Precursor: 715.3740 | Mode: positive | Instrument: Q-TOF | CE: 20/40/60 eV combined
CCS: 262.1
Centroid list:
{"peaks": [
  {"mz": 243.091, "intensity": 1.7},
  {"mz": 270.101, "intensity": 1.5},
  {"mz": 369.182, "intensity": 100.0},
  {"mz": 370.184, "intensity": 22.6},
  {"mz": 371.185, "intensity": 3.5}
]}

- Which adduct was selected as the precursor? [2M+Na]+
- what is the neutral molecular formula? C17H23FN6O
- Proposed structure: CCCCn1nnnc1CNC(=O)NCC1(c2cccc(F)c2)CC1
